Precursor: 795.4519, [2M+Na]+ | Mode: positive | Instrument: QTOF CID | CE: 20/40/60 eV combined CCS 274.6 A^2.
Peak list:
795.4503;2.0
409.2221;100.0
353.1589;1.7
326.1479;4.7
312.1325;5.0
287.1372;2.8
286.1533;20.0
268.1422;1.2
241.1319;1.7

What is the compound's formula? C21H30N4O3
What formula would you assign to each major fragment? 409.2221 C21H30N4NaO3+; 286.1533 C14H21N3NaO2+
double_bond_equivalents: 9
2D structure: Cc1cc(C)c(NC(=O)CN(C)CC(=O)Nc2cc(C(C)(C)C)no2)c(C)c1
What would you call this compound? N-(3-tert-butyl-1,2-oxazol-5-yl)-2-[methyl({[(2,4,6-trimethylphenyl)carbamoyl]methyl})amino]acetamide
